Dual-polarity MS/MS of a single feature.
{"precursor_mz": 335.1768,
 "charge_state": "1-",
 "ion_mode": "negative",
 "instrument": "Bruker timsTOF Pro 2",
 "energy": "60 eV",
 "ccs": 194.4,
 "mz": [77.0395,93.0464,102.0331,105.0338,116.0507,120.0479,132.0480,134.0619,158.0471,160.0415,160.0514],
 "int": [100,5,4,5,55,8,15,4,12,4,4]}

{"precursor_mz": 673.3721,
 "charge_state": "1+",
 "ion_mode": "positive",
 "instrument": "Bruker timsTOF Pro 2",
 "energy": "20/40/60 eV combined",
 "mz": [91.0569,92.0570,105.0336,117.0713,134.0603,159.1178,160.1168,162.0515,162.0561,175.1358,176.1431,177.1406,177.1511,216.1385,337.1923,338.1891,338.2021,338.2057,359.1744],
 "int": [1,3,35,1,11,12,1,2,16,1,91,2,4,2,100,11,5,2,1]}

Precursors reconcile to 336.1841 from 335.1768 as [M-H]-, 336.1824 from 673.3721 as [2M+H]+.
1. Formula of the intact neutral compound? C21H24N2O2
2. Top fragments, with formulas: from the [M-H]- precursor, 158.0471 C9H6N2O-; 116.0507 C8H6N-; 105.0338 C7H5O-; 93.0464 C5H5N2-; 77.0395 C6H5-
3. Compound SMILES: O=C(CNC(=O)c1ccccc1)NC1CCC(c2ccccc2)CC1
4. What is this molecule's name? N-(4-phenylcyclohexyl)-2-(phenylformamido)acetamide
